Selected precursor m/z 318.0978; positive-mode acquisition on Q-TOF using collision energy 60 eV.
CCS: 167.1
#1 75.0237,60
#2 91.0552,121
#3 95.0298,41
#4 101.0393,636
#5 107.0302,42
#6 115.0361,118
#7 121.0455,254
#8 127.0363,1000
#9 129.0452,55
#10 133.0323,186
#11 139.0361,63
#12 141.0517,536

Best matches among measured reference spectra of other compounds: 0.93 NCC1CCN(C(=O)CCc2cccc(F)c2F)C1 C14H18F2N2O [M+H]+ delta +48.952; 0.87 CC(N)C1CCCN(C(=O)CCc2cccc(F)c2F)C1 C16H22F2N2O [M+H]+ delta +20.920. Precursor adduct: [M+H]+. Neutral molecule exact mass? 317.0897. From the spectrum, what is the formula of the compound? C14H17F2NO3S. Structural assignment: C1(CNC(=O)CCc2ccc(F)c(F)c2)CCS(=O)(=O)C1.
